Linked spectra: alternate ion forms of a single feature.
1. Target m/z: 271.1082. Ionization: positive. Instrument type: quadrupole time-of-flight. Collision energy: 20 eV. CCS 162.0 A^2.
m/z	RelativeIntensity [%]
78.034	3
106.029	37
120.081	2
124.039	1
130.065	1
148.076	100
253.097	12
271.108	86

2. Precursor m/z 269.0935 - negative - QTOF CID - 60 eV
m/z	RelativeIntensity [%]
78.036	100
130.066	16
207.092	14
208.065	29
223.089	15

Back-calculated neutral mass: 270.1009 from 271.1082 as [M+H]+; 270.1008 from 269.0935 as [M-H]-.
Proposed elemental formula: C15H14N2O3
Identify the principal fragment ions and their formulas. from the [M-H]- precursor, 223.089 C14H11N2O-, 208.065 C13H8N2O-, 207.092 C14H11N2-, 130.066 C9H8N-, 78.036 C5H4N-
Enter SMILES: Cc1ccc(N(C)C(=O)c2cccnc2)c(C(=O)O)c1
